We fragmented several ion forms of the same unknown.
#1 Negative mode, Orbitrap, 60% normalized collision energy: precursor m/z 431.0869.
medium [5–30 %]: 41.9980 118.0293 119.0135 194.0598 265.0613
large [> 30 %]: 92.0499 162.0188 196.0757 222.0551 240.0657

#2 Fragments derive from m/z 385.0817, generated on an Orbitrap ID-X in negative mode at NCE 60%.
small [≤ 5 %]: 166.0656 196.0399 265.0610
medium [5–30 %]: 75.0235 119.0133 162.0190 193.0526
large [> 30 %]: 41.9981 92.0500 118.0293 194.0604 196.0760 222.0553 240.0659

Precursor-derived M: 386.0887 from 431.0869 as [M+HCOO]-; 386.0890 from 385.0817 as [M-H]-.
FORMULA	C22H14N2O5
FRAGMENTS	from the [M+HCOO]- precursor, 240.0657 C14H10NO3-, 222.0551 C14H8NO2-, 196.0757 C13H10NO-, 162.0188 C8H4NO3-, 92.0499 C6H6N-
SMILES	O=C(O)c1cccc(NC(=O)c2ccc3c(c2)C(=O)N(c2ccccc2)C3=O)c1
